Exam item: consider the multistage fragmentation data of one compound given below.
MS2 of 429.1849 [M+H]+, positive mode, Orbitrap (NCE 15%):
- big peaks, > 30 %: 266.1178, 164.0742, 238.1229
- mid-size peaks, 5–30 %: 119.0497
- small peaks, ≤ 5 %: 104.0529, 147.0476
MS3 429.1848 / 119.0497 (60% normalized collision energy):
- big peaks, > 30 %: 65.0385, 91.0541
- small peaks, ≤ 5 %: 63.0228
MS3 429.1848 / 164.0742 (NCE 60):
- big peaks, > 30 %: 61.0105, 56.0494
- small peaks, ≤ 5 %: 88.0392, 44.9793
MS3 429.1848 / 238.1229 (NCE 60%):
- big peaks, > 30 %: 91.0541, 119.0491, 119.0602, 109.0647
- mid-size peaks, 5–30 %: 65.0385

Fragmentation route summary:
C23H29N2O4S+, minus C15H22N2O3S gives C8H7O+
C23H29N2O4S+, minus C17H15NO2 gives C6H14NO2S+
C23H29N2O4S+, minus C7H13NO3S gives C16H16NO+
1. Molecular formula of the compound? C23H28N2O4S
2. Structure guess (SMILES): COC(=O)C(CCSC)NC(=O)C(Cc1ccccc1)NC(=O)c1ccc(C)cc1
